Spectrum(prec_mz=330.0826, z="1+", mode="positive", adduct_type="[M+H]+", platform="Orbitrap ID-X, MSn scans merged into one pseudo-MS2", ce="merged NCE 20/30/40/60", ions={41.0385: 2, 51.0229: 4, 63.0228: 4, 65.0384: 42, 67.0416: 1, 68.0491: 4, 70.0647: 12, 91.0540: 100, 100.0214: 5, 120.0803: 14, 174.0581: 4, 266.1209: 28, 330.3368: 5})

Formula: C14H19NO4S2
Smiles: COC(=O)CSC1CCN(S(=O)(=O)Cc2ccccc2)C1
